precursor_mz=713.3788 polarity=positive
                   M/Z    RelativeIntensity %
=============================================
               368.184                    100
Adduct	[2M+Na]+
Neutral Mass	345.1940
Formula	C20H27NO4
Instrument	Bruker timsTOF Pro 2
Collision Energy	20/40/60 eV combined
Ccs	261.8
